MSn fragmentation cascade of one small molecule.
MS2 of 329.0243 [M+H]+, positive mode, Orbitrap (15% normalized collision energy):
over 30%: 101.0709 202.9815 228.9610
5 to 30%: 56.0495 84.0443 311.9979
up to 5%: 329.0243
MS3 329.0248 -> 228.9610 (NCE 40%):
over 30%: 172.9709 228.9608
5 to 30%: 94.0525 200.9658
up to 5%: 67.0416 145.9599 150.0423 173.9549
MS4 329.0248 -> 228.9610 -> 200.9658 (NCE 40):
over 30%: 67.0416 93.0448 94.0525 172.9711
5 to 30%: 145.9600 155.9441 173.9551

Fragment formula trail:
C11H14BrN4O3+ -(C4H8N2O)-> C7H6BrN2O2+ -(CO)-> C6H6BrN2O+
1. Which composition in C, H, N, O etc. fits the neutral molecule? C11H13BrN4O3
2. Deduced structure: Cn1cc(Br)cc(NC(=O)NC2(C(N)=O)CC2)c1=O
3. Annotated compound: 1-{[(5-bromo-1-methyl-2-oxo-1,2-dihydropyridin-3-yl)carbamoyl]amino}cyclopropane-1-carboxamide
